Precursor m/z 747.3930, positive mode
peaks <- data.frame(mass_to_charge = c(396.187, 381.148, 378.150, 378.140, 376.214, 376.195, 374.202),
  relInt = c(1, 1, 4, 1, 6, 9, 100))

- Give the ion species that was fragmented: [2M+H]+
- Mass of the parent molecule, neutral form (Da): 373.1936
- Deduce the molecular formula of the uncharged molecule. C19H27N5OS
- Assigned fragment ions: 374.202 C19H28N5OS+
- Instrument: Bruker timsTOF Pro 2
- Energy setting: 40 eV
- Collision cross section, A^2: 281.6
